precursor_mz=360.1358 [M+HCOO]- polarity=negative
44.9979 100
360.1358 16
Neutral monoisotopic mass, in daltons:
315.1365
Q: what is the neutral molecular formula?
C12H21N5O3S
Which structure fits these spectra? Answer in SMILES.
CCNC(=O)NC1CCN(S(=O)(=O)c2cnn(C)c2)CC1
Instrument:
Orbitrap ID-X
Which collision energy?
15% (normalized)
